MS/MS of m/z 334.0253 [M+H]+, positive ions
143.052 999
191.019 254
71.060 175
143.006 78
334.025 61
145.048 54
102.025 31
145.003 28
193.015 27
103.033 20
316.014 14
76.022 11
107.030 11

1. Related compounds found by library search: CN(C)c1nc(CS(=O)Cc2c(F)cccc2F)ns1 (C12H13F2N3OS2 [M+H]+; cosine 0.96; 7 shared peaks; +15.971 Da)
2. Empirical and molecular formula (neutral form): C12H13ClFN3OS2
3. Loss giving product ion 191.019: C7H5ClF
4. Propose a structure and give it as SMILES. CN(C)c1nc(CS(=O)Cc2c(F)cccc2Cl)ns1
5. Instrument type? Bruker timsTOF Pro 2
6. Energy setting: 20/40/60 eV combined
7. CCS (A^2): 163.1
